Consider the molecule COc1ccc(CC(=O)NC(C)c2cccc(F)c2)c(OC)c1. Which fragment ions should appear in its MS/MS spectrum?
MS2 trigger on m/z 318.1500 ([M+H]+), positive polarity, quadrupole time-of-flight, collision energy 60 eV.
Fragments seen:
m/z (Th)	rel_int	annotation
121.066	100
103.055	96
91.055	54
77.040	51
123.061	25	C8H8F+
151.076	23
106.042	8
102.047	5
97.046	5	C6H6F+
101.039	3
95.030	3	C6H4F+
Ion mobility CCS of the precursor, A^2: 177.6
